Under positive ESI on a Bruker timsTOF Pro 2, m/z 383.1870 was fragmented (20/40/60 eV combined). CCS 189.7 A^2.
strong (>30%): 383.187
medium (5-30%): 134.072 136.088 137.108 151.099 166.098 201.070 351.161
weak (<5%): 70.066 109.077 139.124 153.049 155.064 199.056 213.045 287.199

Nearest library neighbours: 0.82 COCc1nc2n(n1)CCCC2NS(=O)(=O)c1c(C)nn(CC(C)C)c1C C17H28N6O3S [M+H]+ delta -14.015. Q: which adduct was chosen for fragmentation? [M+H]+. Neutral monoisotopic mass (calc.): 382.1787. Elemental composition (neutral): C16H26N6O3S. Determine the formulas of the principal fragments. 351.161 C15H23N6O2S+, 166.098 C8H12N3O+, 151.099 C7H11N4+, 137.108 C8H13N2+, 136.088 C7H10N3+, 134.072 C7H8N3+, 109.077 C6H9N2+. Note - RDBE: 7. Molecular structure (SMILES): C1CCn2nc(COC)nc2C1NS(=O)(=O)c1c(CC)nn(C)c1CC.
